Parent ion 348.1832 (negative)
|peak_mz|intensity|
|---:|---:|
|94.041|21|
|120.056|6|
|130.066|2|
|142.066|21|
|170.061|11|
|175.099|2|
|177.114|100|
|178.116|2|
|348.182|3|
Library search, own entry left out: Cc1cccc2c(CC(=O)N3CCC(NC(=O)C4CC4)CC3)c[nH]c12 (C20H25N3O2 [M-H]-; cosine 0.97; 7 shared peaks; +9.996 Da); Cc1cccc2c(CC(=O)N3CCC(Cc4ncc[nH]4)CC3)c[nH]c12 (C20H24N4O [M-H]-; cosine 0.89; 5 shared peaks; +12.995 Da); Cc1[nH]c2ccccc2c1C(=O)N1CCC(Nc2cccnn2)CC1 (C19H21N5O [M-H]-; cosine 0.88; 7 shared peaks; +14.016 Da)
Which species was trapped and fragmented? [M-H]-
MolecularFormula: C20H23N5O
Q: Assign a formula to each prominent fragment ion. 177.114 C9H13N4-; 170.061 C11H8NO-; 142.066 C10H8N-; 120.056 C6H6N3-; 94.041 C4H4N3-
Double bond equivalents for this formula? 12
Tentative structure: Cc1cccc2[nH]cc(CC(=O)N3CCC(Nc4cccnn4)CC3)c12
Instrument: Bruker timsTOF Pro 2
CE: 40 eV
CCS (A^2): 180.0
